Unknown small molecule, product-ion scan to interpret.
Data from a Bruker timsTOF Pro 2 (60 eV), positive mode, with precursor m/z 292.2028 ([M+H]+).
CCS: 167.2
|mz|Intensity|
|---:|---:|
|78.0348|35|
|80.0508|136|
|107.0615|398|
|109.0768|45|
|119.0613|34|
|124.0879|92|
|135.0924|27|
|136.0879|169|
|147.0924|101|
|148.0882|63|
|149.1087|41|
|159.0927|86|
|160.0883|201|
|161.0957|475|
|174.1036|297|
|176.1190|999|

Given [M+H]+, one obtains M = 292.2028 - 1.0073 = 291.1955 Da.
9 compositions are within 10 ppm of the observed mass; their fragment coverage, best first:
C16H25N3O2 +2.9 ppm, 96%
C9H22FN9O +8.2 ppm, 67%
C11H23F2N7 -9.5 ppm, 19%
The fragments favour C16H25N3O2 (+2.9 ppm; RDBE 6).
Given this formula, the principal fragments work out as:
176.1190 C10H14N3+, loss of C6H12O2
174.1036 C10H12N3+, loss of C6H14O2
160.0883 C9H10N3+, loss of C7H16O2
147.0924 C9H11N2+, loss of C7H15NO2
136.0879 C7H10N3+, loss of C9H16O2
107.0615 C6H7N2+, loss of C10H19NO2
80.0508 C5H6N+, loss of C11H20N2O2
Annotated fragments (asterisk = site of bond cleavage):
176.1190 *C1CCCN1c1ncc(C)c(C)n1
174.1036 *C1CCCN1c1ncc(C)c(C)n1
136.0879 *CN(*)c1ncc(C)c(C)n1
107.0615 *c1ncc(C)c(C)n1
The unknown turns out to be 3-[1-(4,5-dimethylpyrimidin-2-yl)pyrrolidin-2-yl]-4-methyloxan-4-ol; its formula is C16H25N3O2 and its SMILES is Cc1cnc(N2CCCC2C2COCCC2(C)O)nc1C.
